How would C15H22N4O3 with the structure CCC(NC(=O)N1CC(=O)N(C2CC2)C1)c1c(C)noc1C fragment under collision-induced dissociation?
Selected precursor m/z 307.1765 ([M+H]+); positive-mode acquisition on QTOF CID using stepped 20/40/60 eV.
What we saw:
above 30% of base peak: [70.066 [C4H8N+],127.087 [C6H11N2O+],138.092 [C8H12NO+]]
5-30%: [80.050 [C5H6N+],81.057 [C5H7N+],94.065 [C6H8N+],96.081 [C6H10N+],98.060 [C5H8NO+],99.092 [C5H11N2+],153.067 [C7H9N2O2+],181.098 [C9H13N2O2+],210.124 [C10H16N3O2+],307.177 [C15H23N4O3+]]
below 5%: [68.050 [C4H6N+],77.039,95.074 [C6H9N+]]
CCS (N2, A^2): 180.0
